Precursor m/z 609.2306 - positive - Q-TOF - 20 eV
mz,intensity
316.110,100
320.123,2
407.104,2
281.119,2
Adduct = [2M+Na]+
Formula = C14H19N3O2S
Precursor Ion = C28H38N6NaO4S2+
